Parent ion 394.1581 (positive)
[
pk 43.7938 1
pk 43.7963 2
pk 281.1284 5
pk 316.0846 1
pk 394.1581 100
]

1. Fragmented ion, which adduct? [M+H]+
2. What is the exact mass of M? 393.1511
3. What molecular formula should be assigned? C22H23N3O2S
4. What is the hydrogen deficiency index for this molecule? 13
5. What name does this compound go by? N-(3-METHOXYPHENYL)-6-METHYL-2-(THIOMORPHOLINE-4-CARBONYL)QUINOLIN-4-AMINE
6. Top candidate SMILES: COc1cccc(Nc2cc(C(=O)N3CCSCC3)nc3ccc(C)cc23)c1
7. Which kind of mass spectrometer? Orbitrap ID-X
8. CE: 20% (normalized)
